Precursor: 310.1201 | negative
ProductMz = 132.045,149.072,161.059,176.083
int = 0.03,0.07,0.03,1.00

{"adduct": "[M-H]-", "formula": "C17H17N3O3", "fragments": "176.083 C9H10N3O-, 149.072 C8H9N2O-", "rdbe": "11", "smiles": "CCc1nn(Cc2cccc(C(=O)O)c2)c(=O)c(C#N)c1CC", "instrument": "Bruker timsTOF Pro 2", "collision_energy": "40 eV", "ccs": "180.8"}
